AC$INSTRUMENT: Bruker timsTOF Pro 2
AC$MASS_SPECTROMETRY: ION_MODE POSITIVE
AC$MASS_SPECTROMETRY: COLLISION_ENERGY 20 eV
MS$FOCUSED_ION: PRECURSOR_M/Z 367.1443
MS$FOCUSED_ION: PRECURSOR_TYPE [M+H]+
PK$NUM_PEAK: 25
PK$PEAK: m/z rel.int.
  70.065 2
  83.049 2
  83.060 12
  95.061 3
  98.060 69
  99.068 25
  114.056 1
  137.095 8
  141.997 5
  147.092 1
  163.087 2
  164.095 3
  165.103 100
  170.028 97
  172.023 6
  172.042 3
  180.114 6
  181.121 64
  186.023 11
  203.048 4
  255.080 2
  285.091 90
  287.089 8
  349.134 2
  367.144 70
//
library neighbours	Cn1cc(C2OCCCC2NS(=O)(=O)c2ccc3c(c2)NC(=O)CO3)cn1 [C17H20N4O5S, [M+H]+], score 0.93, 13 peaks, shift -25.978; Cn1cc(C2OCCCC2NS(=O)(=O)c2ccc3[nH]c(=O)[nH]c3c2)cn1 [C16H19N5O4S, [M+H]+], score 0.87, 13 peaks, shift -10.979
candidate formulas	C15H20FN6O2P (+0.2 ppm), C16H22N4O4S (+2.3 ppm), C15H27ClN2O4S (-2.7 ppm), C14H27ClF3O3P (+8.7 ppm); 93 CHNOPSFCl formulas within 10 ppm
formula	C16H22N4O4S
fragments	285.091 C12H17N2O4S+; 186.023 C7H8NO3S+; 180.114 C9H14N3O+; 170.028 C7H8NO2S+; 165.103 C9H13N2O+; 141.997 C5H4NO2S+; 98.060 C5H8NO+; 83.060 C4H7N2+
rdbe	8
smiles	CCOc1ccc(S(=O)(=O)NC2CCCOC2c2cnn(C)c2)cn1
